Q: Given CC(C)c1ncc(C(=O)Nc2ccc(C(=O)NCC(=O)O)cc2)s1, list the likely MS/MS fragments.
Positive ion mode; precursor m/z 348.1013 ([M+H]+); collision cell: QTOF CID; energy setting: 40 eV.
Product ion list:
[273.070, 15%](C14H13N2O2S+) [156.030, 7%] [154.033, 100%](C7H8NOS+) [128.053, 6%](C6H10NS+) [126.038, 51%](C6H8NS+) [121.029, 28%] [113.030, 7%](C5H7NS+) [83.990, 3%](C3H2NS+)
CCS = 187.4
